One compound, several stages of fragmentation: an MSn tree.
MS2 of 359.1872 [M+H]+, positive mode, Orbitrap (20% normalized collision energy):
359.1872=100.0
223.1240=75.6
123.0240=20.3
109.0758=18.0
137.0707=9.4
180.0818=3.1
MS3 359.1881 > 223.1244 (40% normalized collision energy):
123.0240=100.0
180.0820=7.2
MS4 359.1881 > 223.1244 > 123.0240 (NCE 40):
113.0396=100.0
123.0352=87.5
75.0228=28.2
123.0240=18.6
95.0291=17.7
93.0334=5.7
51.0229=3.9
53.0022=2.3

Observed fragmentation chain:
C19H24FN4O2+ -(C7H8N2O)-> C12H16FN2O+ -(C5H12N2)-> C7H4FO+
Formula	C19H23FN4O2
Smiles	c1(F)ccc(C(=O)N2CCCN(C(=O)Cc3c(C)n[nH]c3C)CC2)cc1
Name	2-(3,5-dimethyl-1H-pyrazol-4-yl)-1-[4-(4-fluorobenzoyl)-1,4-diazepan-1-yl]ethan-1-one
